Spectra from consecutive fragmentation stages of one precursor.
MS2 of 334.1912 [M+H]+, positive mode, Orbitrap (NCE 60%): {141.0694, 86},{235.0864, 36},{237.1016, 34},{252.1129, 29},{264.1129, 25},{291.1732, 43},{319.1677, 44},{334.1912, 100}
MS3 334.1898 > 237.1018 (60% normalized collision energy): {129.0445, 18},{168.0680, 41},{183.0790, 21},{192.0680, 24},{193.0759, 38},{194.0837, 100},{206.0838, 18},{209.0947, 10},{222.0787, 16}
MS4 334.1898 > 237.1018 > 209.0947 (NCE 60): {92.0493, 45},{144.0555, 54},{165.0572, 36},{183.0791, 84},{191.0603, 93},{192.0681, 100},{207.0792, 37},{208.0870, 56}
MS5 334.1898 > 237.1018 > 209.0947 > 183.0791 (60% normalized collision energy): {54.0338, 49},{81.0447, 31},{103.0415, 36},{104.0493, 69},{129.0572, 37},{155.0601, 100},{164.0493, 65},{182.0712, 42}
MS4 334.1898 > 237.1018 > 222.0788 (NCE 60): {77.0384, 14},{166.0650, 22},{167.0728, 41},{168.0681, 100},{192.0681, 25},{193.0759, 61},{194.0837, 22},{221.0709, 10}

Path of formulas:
C21H24N3O+ -(C6H11N)-> C15H13N2O+ -(N2)-> C15H13O+ -(C2H2)-> C13H11O+
C21H24N3O+ -(C6H11N)-> C15H13N2O+ -(CH3)-> C14H10N2O+
FORMULA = C21H23N3O
SMILES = COc1ccc(-c2nc(N3CCCC(C)C3)c3ccccc3n2)cc1
